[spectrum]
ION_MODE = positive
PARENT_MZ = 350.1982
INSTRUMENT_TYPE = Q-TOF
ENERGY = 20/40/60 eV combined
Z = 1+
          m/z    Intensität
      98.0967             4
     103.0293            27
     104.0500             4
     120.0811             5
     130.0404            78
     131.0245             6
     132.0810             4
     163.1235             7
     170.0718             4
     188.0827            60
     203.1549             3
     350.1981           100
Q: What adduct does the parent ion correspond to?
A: [M+H]+
Q: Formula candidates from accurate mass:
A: C20H23N5O (+1.9 ppm), C18H28N3O2P (-2.8 ppm), C17H29F2NO2S (+6.3 ppm); 29 CHNOPSFCl formulas within 10 ppm
Q: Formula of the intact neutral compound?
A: C20H23N5O
Q: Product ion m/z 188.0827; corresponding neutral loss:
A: C10H14N2
Q: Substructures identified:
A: amide; tertiary amine; aniline nitrogen; nitrile; benzene ring; pyridine; piperazine
Q: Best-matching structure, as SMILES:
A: CC(CN1CCN(c2ccccc2)CC1)NC(=O)c1ccc(C#N)cn1
